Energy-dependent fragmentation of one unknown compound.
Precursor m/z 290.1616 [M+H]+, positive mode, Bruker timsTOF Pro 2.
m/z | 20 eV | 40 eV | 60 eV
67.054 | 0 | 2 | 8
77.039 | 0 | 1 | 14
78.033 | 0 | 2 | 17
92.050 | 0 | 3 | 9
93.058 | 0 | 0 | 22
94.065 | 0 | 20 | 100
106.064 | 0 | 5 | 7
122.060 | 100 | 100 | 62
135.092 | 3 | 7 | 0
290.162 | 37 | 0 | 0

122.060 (C7H8NO+) dominates at low energy and 94.065 (C6H8N+) at high energy.
What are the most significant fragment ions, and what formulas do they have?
122.060 C7H8NO+, 94.065 C6H8N+, 93.058 C6H7N+, 78.033 C5H4N+, 77.039 C6H5+
Proposed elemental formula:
C14H19N5O2
Which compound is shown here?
4-[(6-methoxypyridin-3-yl)methyl]-2-(4-methyl-4H-1,2,4-triazol-3-yl)morpholine
Q: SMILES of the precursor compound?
COc1ccc(CN2CCOC(c3nncn3C)C2)cn1
